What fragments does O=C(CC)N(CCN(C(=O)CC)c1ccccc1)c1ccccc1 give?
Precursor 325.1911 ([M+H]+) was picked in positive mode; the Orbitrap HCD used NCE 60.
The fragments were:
strong (>30%): 120.0809 176.1073
medium (5-30%): 57.0335
weak (<5%): 118.0653 251.1546
